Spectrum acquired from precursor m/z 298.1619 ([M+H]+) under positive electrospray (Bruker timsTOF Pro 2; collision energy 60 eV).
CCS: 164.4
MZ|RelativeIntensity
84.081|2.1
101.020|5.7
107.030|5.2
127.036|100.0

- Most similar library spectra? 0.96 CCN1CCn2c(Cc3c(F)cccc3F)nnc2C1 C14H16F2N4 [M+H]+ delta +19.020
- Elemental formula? C16H21F2NO2
- Precursor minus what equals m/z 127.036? C9H17NO2
- How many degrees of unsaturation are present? 6
- SMILES: COCC1CCC1NC(=O)CCCc1cc(F)ccc1F
